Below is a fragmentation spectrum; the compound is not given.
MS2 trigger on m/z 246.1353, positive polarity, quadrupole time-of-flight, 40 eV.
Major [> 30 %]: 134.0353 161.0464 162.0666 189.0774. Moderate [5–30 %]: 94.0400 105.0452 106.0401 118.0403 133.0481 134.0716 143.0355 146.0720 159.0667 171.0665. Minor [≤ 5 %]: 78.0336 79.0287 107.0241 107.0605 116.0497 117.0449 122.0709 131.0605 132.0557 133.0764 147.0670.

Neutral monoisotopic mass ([M+H]+): 246.1353 - 1.0073 = 245.1280 Da
My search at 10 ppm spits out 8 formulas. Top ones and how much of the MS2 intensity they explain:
C12H15N5O +1.5 ppm, 98%
C12H23NS2 +3.4 ppm, 39%
C7H15F4N5 +6.8 ppm, 4%
Discriminating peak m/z 134.0353: C12H15N5O explains as C6H4N3O+; C12H23NS2 has no candidate.
With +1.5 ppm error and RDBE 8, C12H15N5O fits the fragments better than the alternatives.
Reading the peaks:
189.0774 C9H9N4O+, loss of C3H7N
161.0464 C7H5N4O+, loss of C5H11N
134.0716 C7H8N3+, loss of C5H8N2O
134.0353 C6H4N3O+, loss of C6H12N2
106.0401 C5H4N3+, loss of C7H12N2O
This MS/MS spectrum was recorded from CCn1cc(-c2n[nH]cc2C(=O)NC2CC2)cn1, which has the formula C12H15N5O.
